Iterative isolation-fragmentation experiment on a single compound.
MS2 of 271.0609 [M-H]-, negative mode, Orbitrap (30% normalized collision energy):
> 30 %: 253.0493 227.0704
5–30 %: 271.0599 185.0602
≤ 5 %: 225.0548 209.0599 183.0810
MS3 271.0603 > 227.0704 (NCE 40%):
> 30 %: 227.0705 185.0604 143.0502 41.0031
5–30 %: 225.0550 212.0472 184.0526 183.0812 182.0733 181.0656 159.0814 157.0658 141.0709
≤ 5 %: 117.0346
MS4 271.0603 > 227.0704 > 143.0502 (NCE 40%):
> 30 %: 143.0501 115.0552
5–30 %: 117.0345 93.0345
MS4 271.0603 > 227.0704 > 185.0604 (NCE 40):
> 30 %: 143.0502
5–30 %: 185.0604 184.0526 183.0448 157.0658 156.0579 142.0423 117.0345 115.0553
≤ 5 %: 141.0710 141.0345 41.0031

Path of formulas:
C15H11O5- -(CO2)-> C14H11O3- -(C2H2O)-> C12H9O2-
{"formula": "C15H12O5", "class": "Benzene and substituted derivatives / Benzoic acids and derivatives", "np_class": "Shikimates and Phenylpropanoids / Coumarins / Isocoumarins", "smiles": "O=C1OC(c2ccc(O)cc2)Cc2cc(O)cc(O)c21", "name": "(3R)-6,8-dihydroxy-3-(4-hydroxyphenyl)-3,4-dihydroisochromen-1-one"}
